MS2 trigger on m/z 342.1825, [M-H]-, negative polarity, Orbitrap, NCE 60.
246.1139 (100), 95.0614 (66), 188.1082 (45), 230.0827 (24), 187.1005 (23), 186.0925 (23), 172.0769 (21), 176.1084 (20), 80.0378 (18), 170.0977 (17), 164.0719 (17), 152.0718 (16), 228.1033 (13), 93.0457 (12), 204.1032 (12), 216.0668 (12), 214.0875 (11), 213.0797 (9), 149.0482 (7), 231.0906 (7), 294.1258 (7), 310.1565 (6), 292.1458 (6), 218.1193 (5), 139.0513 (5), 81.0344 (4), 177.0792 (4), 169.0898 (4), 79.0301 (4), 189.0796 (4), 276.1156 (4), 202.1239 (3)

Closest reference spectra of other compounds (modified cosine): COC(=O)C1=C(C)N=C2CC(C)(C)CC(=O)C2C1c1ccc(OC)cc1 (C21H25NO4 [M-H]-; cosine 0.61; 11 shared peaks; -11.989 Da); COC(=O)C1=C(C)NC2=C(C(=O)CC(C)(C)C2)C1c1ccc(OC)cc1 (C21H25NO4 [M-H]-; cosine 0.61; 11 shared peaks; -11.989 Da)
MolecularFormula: C19H25N3O3
Can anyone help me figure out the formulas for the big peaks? 246.1139 C14H16NO3-; 230.0827 C13H12NO3-; 188.1082 C12H14NO-; 187.1005 C12H13NO-; 95.0614 C5H7N2-
Contained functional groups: ester, ketone, methoxy, pyrazole
Report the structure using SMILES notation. COC(=O)C1=C(C)NC2=C(C(=O)CC(C)(C)C2)C1c1cnn(C)c1C
